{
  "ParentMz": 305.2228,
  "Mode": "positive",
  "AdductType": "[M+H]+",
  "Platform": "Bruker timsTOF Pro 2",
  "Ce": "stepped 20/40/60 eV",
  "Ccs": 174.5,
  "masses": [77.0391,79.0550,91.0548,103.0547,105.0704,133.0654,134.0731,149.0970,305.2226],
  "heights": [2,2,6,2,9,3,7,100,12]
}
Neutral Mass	304.2151
Precursor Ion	C18H29N2O2+
Fragments	149.0970 C10H13O+, 134.0731 C9H10O+, 105.0704 C8H9+
Diagnostic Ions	91.0548 = benzyl/tropylium
Formula	C18H28N2O2
Rdbe	6
Groups	amide; methoxy; tertiary amine; benzene ring; piperidine
Smiles	CNC(=O)CC1CCN(Cc2cc(C)c(OC)c(C)c2)CC1
